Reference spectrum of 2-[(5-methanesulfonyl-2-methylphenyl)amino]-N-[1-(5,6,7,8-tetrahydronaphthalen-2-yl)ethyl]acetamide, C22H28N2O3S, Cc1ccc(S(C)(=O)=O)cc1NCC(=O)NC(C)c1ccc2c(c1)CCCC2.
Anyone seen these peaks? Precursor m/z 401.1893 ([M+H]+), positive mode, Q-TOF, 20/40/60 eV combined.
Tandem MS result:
91.055 ... 2 C7H7+
115.055 ... 2 C9H7+
117.071 ... 23 C9H9+
131.086 ... 10 C10H11+
159.118 ... 100 C12H15+
198.059 ... 10 C9H12NO2S+
243.081 ... 5
CCS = 195.0
